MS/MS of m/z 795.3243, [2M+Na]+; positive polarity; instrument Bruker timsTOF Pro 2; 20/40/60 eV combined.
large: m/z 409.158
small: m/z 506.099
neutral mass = 386.1678
formula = C16H21F3N6O2
precursor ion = C32H42F6N12NaO4+
